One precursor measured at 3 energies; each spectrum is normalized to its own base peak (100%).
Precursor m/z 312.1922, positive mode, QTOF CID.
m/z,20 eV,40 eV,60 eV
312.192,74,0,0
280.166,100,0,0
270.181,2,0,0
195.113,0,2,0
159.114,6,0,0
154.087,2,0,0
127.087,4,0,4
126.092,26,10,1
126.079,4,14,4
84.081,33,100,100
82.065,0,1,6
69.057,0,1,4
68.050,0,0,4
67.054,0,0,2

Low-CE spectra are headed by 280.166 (C14H22N3O3+); high-CE spectra are headed by 84.081 (C5H10N+).
Precursor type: [M+H]+
For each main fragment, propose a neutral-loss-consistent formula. 280.166 C14H22N3O3+, 126.092 C7H12NO+, 126.079 C6H10N2O+, 84.081 C5H10N+
Give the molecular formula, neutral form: C15H25N3O4
Which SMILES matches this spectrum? COCCN1CCN(C(=O)C2(C)CCN(C(C)=O)C2)CC1=O
